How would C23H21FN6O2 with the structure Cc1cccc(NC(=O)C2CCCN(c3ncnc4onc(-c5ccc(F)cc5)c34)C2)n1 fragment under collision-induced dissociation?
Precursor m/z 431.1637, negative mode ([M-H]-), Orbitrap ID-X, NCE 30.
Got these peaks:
**s (above 30% of base peak)** 107.0608
**m (5-30%)** 189.1024; 229.0517; 255.0676; 297.1143; 311.0940; 431.1636 [C23H20FN6O2-]
